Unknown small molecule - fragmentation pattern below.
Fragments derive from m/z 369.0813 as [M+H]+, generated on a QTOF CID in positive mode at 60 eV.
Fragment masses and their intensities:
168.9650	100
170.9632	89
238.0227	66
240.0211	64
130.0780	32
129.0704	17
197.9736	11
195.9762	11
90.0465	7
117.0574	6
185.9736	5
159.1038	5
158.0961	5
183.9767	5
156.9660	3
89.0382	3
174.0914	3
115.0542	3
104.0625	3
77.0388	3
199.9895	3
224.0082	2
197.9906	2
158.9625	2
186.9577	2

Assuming [M+H]+, subtracting the adduct gives 369.0813 - 1.0073 = 368.0740 Da for the neutral.
The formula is C16H21BrN2O3 (+1.3 ppm, RDBE 7).
Breaking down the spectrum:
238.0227 C11H13BrN+, loss of C5H9NO3
195.9762 C8H7BrN+, loss of C8H15NO3
183.9767 C7H7BrN+, loss of C9H15NO3
174.0914 C11H12NO+, loss of C5H10BrNO2
168.9650 C7H6Br+, loss of C9H16N2O3
158.0961 C11H12N+, loss of C5H10BrNO3
156.9660 C6H6Br+, loss of C10H16N2O3
The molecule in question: 2-[2-(3-bromophenyl)-N-methyl-2-(pyrrolidin-1-yl)acetamido]propanoic acid (C16H21BrN2O3), SMILES CC(C(=O)O)N(C)C(=O)C(c1cccc(Br)c1)N1CCCC1.
